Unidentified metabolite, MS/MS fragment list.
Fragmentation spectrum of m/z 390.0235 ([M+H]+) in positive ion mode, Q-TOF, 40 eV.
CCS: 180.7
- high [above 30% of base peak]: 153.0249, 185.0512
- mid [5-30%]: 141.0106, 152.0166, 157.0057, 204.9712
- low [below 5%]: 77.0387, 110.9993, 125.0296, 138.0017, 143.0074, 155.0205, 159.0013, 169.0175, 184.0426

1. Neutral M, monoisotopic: 389.0158
2. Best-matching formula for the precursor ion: C15H17ClNO5S2+
3. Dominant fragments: 185.0512 C8H11NO2S+, 153.0249 C7H7NOS+, 141.0106 C7H6ClO+
4. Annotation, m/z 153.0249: C7H7NOS+
5. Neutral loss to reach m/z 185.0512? C7H6ClO3S
6. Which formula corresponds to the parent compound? C15H16ClNO5S2
7. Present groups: ester; methoxy; aniline nitrogen; sulfonamide; benzene ring; thiophene; aryl chloride
8. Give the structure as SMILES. COC(=O)c1c(NS(=O)(=O)c2ccc(OC)c(Cl)c2)sc(C)c1C
